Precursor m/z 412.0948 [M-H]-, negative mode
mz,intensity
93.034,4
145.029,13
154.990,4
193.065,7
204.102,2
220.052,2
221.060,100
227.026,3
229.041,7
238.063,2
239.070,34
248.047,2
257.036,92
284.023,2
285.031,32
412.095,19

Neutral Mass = 413.1030
Candidate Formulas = C18H18F3N3O3S (-0.1 ppm), C22H20ClNO5 (-2.2 ppm), C13H13F2N9O5 (+3.2 ppm), C13H22ClF2N7S2 (-3.4 ppm), C18H21FNO7P (-4.6 ppm); 102 CHNOPSFCl formulas within 5 ppm
Formula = C22H20ClNO5
Precursor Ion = C22H19ClNO5-
Fragments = 285.031 C16H10ClO3-; 257.036 C15H10ClO2-; 229.041 C14H10ClO-; 145.029 C9H5O2-; 93.034 C6H5O-
Groups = lactam, ketone, phenol, benzene ring, aryl chloride
Smiles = OC(=C1C(=O)C(=O)N(CC2CCCO2)C1c1ccc(O)cc1)c1ccc(Cl)cc1
Instrument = Orbitrap ID-X
Collision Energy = NCE 45
